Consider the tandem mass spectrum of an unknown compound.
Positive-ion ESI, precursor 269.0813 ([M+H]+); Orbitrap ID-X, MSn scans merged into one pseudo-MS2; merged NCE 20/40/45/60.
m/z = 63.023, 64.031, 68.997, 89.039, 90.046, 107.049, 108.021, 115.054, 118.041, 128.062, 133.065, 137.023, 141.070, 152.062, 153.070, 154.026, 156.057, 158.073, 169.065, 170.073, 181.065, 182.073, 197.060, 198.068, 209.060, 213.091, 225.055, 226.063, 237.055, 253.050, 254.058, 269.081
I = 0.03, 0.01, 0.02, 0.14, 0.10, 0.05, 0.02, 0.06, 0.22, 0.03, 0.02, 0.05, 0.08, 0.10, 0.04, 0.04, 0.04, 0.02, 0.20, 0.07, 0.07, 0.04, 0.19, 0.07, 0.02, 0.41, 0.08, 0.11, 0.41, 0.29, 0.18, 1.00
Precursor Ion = C16H13O4+
Formula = C16H12O4
Np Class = Shikimates and Phenylpropanoids / Isoflavonoids
Smiles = c1(OC)ccc(-c2coc3cc(O)ccc3c2=O)cc1
Name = formononetin
